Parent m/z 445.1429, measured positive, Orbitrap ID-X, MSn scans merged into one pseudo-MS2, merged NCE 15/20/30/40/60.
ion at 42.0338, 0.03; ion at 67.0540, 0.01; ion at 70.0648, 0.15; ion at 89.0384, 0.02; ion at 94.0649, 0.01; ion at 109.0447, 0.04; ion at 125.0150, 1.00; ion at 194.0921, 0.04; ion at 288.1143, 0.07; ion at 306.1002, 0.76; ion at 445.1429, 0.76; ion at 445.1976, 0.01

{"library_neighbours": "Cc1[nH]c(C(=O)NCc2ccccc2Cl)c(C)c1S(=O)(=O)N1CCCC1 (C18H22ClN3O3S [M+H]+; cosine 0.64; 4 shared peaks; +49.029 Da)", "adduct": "[M+H]+", "formula": "C22H22ClFN4O3", "fragments": "306.1002 C15H17ClN3O2+, 288.1143 C15H15FN3O2+, 125.0150 C7H6Cl+, 109.0447 C7H6F+, 70.0648 C4H8N+", "diagnostic_ions": "125.0150 = chlorobenzyl; 109.0447 = fluorobenzyl", "rdbe": "13", "smiles": "O=C(CN1CCC2(CC1)NC(=O)N(Cc1ccc(Cl)cc1)C2=O)Nc1ccccc1F"}
